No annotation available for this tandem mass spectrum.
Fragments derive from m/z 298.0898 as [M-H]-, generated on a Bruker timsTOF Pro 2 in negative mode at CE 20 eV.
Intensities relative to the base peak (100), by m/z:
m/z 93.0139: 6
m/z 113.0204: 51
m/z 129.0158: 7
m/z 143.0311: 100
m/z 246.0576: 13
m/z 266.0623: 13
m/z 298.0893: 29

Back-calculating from [M-H]-, 298.0898 + 1.0073 yields a neutral mass of 299.0971 Da.
With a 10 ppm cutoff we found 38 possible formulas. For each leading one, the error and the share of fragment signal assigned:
C14H15F2NO4 +0.5 ppm, 100%
C9H21N3O4S2 -0.9 ppm, 100%
C7H12F3N7O3 +5.7 ppm, 100%
Coverage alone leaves C14H15F2NO4 and C9H21N3O4S2 tied. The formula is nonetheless C14H15F2NO4 (+0.5 ppm, RDBE 7).
Taking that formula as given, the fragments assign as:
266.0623 C13H10F2NO3-, loss of methanol (CH4O)
246.0576 C13H9FNO3-, loss of CH5FO
143.0311 C7H5F2O-, loss of C7H9NO3
129.0158 C6H3F2O-, loss of C8H11NO3
113.0204 C6H3F2-, loss of C8H11NO4
All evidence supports C14H15F2NO4 with the connectivity COc1c(F)ccc(F)c1C(=O)N1CCCC1CC(=O)O.
